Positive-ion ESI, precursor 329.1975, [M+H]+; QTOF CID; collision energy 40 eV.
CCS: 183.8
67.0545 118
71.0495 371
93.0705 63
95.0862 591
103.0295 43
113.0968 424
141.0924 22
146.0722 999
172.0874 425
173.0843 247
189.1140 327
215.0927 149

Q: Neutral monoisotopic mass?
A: 328.1899
Q: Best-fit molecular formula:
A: C18H24N4O2
Q: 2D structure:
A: CCC1OCCCC1C(=O)N1CCN(c2ccc(C#N)cn2)CC1
